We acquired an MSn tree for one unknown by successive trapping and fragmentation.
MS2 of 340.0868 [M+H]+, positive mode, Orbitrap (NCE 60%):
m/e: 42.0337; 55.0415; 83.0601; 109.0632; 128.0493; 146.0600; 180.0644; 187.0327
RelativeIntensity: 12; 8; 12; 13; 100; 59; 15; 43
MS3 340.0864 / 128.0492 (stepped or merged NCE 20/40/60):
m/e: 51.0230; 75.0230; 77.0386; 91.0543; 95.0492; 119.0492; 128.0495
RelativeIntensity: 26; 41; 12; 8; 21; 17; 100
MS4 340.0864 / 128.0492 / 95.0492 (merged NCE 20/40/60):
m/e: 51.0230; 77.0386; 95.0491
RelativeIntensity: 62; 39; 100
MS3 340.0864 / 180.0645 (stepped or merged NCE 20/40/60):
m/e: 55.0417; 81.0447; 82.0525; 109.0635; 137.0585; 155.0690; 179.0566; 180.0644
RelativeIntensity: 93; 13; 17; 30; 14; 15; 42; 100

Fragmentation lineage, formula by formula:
C16H14N5O2S+, minus C7H8N4O2S gives C9H6N+
C16H14N5O2S+, minus C9H6NS gives C7H8N4O2+
Top-ranked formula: C16H13N5O2S. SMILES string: Cn1c(Sc2ccc3ccccc3n2)nc2c1c(=O)[nH]c(=O)n2C.
